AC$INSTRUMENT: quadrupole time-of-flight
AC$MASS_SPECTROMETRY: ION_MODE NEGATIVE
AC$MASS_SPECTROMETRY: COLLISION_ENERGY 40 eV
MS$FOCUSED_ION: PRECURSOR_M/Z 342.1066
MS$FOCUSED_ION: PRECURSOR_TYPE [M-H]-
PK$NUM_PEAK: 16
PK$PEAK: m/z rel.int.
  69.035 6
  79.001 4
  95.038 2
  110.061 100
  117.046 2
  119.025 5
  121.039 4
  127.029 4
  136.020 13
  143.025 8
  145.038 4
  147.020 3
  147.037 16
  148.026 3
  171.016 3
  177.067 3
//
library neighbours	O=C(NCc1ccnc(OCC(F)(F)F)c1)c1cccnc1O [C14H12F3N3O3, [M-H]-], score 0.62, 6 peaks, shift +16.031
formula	C15H16F3N3O3
smiles	CCc1nc(C)c(C(=O)NCc2cccnc2OCC(F)(F)F)o1
